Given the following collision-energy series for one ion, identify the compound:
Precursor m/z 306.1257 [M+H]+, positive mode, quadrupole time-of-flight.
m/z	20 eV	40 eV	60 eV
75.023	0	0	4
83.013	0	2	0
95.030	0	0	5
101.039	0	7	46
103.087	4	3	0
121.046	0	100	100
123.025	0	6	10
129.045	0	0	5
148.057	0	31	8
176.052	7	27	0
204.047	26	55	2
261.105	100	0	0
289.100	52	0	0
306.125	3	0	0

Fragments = 289.100 C15H14FN2O3+, 261.105 C14H14FN2O2+, 204.047 C11H7FNO2+, 176.052 C10H7FNO+, 148.057 C9H7FN+
Formula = C15H16FN3O3
Smiles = CCN(CC(N)=O)C(=O)Cc1coc(-c2ccc(F)cc2)n1
